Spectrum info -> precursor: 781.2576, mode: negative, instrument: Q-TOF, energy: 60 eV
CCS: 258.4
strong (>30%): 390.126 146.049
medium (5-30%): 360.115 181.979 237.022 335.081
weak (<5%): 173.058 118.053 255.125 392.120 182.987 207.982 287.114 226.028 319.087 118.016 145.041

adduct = [2M-H]-
formula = C17H21N5O4S
smiles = CCc1noc2ncc(S(=O)(=O)NC3CCOC3c3cnn(CC)c3)cc12
